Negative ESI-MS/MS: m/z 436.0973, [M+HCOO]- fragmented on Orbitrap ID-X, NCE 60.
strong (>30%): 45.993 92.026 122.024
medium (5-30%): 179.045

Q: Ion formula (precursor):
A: C22H18N3O5S-
Q: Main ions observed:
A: 45.993 NO2-
Q: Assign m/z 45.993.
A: NO2-
Q: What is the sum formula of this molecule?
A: C21H17N3O3S
Q: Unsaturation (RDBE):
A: 15
Q: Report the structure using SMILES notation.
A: CN(C(=O)c1cccc([N+](=O)[O-])c1)C(c1cccs1)c1c[nH]c2ccccc12
